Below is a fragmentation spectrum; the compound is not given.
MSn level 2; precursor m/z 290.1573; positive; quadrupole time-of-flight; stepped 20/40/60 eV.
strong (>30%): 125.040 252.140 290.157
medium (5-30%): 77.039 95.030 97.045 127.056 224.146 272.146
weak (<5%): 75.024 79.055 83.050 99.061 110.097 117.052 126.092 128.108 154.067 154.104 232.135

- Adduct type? [M+H]+
- What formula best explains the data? C14H21F2NO3
- Notes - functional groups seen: amide; alcohol; piperidine
- What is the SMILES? N1(C(=O)C(F)(F)C2(O)CCCC2)CCC2OCCC2C1
